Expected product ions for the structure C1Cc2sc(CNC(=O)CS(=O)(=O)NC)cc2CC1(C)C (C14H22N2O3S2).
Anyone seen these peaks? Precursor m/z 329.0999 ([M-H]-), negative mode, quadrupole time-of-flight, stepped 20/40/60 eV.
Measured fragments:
(108.0125, 1000) C2H6NO2S-
(92.9894, 317) CH3NO2S-
(329.1008, 287) C14H21N2O3S2-
(78.9861, 160) CH3O2S-
(63.9629, 45) O2S-
CCS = 184.3
